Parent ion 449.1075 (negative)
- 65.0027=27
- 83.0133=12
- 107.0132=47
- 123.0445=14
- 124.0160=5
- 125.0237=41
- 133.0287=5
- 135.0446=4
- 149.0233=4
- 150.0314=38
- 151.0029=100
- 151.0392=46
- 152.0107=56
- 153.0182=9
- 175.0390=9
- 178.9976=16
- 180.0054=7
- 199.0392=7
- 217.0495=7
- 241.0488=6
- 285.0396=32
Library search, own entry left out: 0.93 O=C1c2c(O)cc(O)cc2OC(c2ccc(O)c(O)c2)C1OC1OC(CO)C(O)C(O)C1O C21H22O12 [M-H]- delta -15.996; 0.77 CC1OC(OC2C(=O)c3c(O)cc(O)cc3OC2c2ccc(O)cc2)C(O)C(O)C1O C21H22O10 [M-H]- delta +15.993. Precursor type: [M-H]-. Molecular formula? C21H22O11. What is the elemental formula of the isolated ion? C21H21O11-. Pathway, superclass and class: Shikimates and Phenylpropanoids; Flavonoids; Dihydroflavonols. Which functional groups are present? ketone, phenol, alcohol, glycoside, benzene ring. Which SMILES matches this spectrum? CC1OC(OC2C(=O)c3c(O)cc(O)cc3OC2c2ccc(O)c(O)c2)C(O)C(O)C1O. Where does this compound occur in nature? Smilax glabra, Vitis vinifera and 20 more. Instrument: Orbitrap ID-X. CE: NCE 60%.
